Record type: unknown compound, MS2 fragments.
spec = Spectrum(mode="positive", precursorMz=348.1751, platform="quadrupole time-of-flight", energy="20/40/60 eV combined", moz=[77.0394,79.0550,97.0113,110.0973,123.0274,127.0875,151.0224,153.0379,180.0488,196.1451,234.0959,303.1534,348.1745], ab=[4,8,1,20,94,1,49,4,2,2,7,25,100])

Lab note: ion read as [M+H]+, so M = 348.1751 - 1.0073 = 347.1678 Da.
Taking C18H25N3O2S from the 48 candidates at 10 ppm (+3.1 ppm error, RDBE 8).
Main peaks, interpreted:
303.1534 C17H23N2OS+, loss of formamide (or NH3 + CO) (CH3NO)
234.0959 C13H16NOS+, loss of C5H10N2O
153.0379 C8H9OS+, loss of C10H17N3O
151.0224 C8H7OS+, loss of C10H19N3O
123.0274 C7H7S+, loss of C11H19N3O2
110.0973 C7H12N+, loss of C11H14N2O2S
79.0550 C6H7+, loss of C12H19N3O2S
77.0394 C6H5+, loss of C12H21N3O2S
Each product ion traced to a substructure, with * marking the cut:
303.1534 *C1CCCN1C1CCN(C(=O)c2sccc2C2CC2)CC1
234.0959 *C1CCN(C(=O)c2sccc2C2CC2)CC1
153.0379 *C(=O)c1sccc1C1CC1
151.0224 *C(=O)c1sccc1C1CC1
Matched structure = 1-[1-(3-cyclopropylthiophene-2-carbonyl)piperidin-4-yl]pyrrolidine-2-carboxamide, C18H25N3O2S, NC(=O)C1CCCN1C1CCN(C(=O)c2sccc2C2CC2)CC1
Isomers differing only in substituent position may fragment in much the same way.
